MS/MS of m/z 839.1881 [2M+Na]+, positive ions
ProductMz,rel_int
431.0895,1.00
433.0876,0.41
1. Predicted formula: C21H17ClN4O3
2. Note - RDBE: 15
3. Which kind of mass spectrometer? Bruker timsTOF Pro 2
4. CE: 20 eV
5. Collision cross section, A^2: 268.3
